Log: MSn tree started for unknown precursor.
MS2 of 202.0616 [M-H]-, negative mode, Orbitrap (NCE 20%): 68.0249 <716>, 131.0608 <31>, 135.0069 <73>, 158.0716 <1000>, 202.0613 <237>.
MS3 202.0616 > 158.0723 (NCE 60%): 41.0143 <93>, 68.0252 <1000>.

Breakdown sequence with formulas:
C10H8N3O2- -(CO2)-> C9H8N3-
1. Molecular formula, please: C10H9N3O2
2. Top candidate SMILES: O=C(O)c1cccc(Cn2cncn2)c1
